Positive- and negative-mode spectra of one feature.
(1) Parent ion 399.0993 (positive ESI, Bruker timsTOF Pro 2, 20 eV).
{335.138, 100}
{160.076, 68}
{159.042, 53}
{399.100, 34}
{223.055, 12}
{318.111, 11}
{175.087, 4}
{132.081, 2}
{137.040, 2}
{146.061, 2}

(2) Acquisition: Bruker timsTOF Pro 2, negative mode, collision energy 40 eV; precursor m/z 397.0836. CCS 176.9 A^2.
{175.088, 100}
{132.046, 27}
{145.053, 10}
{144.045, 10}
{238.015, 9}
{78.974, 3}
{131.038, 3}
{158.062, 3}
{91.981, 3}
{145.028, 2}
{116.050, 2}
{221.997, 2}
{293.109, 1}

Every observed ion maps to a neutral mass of 398.0920 from 399.0993 as [M+H]+; 398.0909 from 397.0836 as [M-H]-.
Q: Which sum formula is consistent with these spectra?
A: C18H17F3N2O3S
Q: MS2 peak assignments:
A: from the [M+H]+ precursor, 175.087 C10H11N2O+, 160.076 C10H10NO+, 159.042 C8H6F3+
Q: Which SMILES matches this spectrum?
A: c1cccc2c1N(CCNS(=O)(=O)Cc1ccccc1C(F)(F)F)C(=O)C2
